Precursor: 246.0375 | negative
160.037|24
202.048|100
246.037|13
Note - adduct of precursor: [M-H]-
Neutral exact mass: 247.0456
What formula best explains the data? C10H8F3NO3
Assign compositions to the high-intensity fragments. 202.048 C9H7F3NO-; 160.037 C7H5F3N-
Which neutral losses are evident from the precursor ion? CO2 (carbon dioxide) to 202.048
Structure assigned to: 3-acetamido-5-(trifluoromethyl)benzoic acid
Translate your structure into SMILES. CC(=O)Nc1cc(C(=O)O)cc(C(F)(F)F)c1
Instrument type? Orbitrap ID-X
Which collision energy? NCE 20%
